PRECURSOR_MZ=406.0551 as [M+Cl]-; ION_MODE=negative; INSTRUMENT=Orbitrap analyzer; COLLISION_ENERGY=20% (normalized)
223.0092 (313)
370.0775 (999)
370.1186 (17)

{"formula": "C19H18ClN3OS", "precursor_ion": "C19H18Cl2N3OS-", "fragments": "370.0775 C19H17ClN3OS-", "smiles": "c1cc(Cl)cc(Nc2nc(CC(=O)NCCc3ccccc3)cs2)c1"}
